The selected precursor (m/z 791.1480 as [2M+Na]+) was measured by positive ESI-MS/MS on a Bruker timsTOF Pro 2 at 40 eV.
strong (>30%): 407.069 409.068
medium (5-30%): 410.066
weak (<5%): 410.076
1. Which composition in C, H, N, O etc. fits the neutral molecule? C19H14ClFN4O2
2. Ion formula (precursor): C38H28Cl2F2N8NaO4+
